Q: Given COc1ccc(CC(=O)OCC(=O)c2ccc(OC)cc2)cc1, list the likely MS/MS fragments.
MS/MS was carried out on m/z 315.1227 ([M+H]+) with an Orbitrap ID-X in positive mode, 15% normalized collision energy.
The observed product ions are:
DOMINANT, above 30% of base peak: [167.0702,121.0647]
INTERMEDIATE, 5-30%: [149.0595]
MINOR, below 5%: [315.1197,255.0441]
